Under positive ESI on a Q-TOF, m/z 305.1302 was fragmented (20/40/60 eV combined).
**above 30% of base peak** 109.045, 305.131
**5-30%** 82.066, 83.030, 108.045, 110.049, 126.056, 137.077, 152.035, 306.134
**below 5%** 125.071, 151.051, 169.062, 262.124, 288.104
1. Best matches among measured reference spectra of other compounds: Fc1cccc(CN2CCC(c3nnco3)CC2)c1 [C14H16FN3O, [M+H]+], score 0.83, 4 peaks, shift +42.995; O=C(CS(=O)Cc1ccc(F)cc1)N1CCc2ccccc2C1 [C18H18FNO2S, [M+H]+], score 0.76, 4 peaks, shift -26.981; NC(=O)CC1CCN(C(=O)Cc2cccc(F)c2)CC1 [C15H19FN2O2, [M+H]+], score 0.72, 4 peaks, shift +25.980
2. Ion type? [M+H]+
3. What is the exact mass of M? 304.1223
4. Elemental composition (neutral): C16H17FN2O3
5. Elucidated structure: Cn1cc(C(N)=O)cc1C(=O)OCCCc1ccc(F)cc1
6. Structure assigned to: 3-(4-fluorophenyl)propyl 4-carbamoyl-1-methyl-1H-pyrrole-2-carboxylate
